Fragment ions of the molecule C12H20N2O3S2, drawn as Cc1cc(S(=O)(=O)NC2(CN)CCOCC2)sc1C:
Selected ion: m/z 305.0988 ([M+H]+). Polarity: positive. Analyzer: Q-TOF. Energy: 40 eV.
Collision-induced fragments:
# m/z	Relative [%]	assignment
67.055	3.6	C5H7+
69.071	2.1	C5H9+
77.039	5.0	C6H5+
79.055	15.4	C6H7+
84.081	4.3	C5H10N+
96.081	6.8	C6H10N+
97.065	100.0	C6H9O+
114.092	25.5	C6H12NO+
Collision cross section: 172.3
